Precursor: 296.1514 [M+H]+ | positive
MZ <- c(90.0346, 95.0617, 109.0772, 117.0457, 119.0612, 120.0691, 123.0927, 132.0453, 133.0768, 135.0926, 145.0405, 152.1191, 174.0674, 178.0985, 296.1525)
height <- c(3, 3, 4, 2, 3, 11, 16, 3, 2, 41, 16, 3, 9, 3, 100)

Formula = C16H17N5O
Fragments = 145.0405 C8H5N2O+, 135.0926 C8H11N2+, 123.0927 C7H11N2+
Smiles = Cn1ccnc1C1CCN(c2nc3ccccc3c(=O)[nH]2)C1
Name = 2-[3-(1-methyl-1H-imidazol-2-yl)pyrrolidin-1-yl]-3,4-dihydroquinazolin-4-one
Instrument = Bruker timsTOF Pro 2
Collision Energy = stepped 20/40/60 eV
Ccs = 166.5
